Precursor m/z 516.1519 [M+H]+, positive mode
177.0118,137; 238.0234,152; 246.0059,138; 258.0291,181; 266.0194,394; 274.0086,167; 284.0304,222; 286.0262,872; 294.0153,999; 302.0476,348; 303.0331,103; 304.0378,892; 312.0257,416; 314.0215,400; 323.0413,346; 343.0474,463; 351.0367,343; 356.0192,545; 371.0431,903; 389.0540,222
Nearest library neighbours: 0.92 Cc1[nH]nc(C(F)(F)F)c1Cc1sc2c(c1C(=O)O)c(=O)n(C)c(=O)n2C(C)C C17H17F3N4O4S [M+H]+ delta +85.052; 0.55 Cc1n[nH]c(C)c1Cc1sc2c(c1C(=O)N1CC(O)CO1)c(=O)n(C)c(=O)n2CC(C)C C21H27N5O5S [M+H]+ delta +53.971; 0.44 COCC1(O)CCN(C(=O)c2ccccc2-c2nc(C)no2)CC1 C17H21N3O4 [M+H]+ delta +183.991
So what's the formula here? C21H24F3N5O5S
Predicted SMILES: Cc1[nH]nc(C(F)(F)F)c1Cc1sc2c(c1C(=O)N1CC(C)(O)CO1)c(=O)n(C)c(=O)n2C(C)C
MS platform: Orbitrap ID-X
CE: 60% (normalized)
